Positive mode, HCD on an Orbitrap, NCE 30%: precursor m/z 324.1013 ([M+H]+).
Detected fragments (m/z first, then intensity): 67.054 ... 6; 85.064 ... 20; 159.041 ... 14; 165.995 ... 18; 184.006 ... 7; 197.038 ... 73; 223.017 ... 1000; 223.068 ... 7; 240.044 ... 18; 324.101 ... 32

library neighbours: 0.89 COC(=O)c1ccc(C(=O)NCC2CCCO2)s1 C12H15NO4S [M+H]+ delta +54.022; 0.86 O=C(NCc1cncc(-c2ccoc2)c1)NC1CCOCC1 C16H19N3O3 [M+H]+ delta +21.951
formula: C14H17N3O4S
smiles: Cn1c(=O)c2cc(C(=O)NCC3CCCO3)sc2n(C)c1=O
